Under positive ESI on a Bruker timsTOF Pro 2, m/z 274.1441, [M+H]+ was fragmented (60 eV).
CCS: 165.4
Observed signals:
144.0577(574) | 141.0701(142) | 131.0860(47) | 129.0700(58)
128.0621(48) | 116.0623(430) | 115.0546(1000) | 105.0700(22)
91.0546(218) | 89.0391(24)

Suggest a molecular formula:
C16H19NO3
Canonical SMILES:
Cc1ccccc1C1CC1C(=O)NC1(C(=O)O)CCC1
